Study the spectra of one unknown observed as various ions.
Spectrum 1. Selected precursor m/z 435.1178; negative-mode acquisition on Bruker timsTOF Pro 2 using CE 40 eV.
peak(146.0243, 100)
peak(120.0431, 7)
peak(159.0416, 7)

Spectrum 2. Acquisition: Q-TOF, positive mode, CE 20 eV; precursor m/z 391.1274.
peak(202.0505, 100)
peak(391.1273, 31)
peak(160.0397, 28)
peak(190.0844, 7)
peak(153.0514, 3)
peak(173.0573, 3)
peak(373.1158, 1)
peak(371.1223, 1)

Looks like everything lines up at 390.1196 from 435.1178 as [M+HCOO]-; 390.1201 from 391.1274 as [M+H]+ neutral.
Chemical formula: C20H17F3N2O3
Which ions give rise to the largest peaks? from the [M+HCOO]- precursor, 146.0243 C8H4NO2-
Output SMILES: C(CN1C(=O)c2ccccc2C1=O)C(=O)NCCc1ccc(C(F)(F)F)cc1
Molecule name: 3-(1,3-dioxo-2,3-dihydro-1H-isoindol-2-yl)-N-{2-[4-(trifluoromethyl)phenyl]ethyl}propanamide
